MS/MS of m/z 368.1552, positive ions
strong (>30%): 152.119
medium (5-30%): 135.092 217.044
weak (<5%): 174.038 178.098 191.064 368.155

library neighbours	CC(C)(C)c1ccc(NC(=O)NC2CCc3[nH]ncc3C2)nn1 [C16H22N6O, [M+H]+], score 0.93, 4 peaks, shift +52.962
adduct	[M+H]+
formula	C19H21N5OS
fragments	217.044 C11H9N2OS+; 152.119 C8H14N3+; 135.092 C8H11N2+
rdbe	12
smiles	c1ccc(-c2nc(CNC(=O)N3CCCCC3c3cc[nH]n3)cs2)cc1
instrument	Bruker timsTOF Pro 2
collision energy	20 eV
ccs	187.2
